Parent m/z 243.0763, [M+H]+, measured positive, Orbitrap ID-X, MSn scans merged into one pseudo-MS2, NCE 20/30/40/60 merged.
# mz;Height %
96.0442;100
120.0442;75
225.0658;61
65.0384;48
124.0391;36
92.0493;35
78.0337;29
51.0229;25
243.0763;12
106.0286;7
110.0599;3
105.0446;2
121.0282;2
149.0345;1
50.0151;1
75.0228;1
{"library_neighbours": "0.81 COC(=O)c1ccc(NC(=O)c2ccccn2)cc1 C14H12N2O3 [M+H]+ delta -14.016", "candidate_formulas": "C13H10N2O3 (-0.5 ppm), C5H12ClFN6O2 (-1.7 ppm), C6H16ClN4O2P (-3.8 ppm), C8H13F3N2OS (-4.3 ppm), C8H19ClN2S2 (+5.0 ppm); 12 CHNOPSFCl formulas within 5 ppm", "formula": "C13H10N2O3", "neutral_losses": "H2O (water) to 225.0658", "smiles": "O=C(O)c1ccc(NC(=O)c2ccccn2)cc1", "name": "4-(pyridine-2-amido)benzoic acid"}
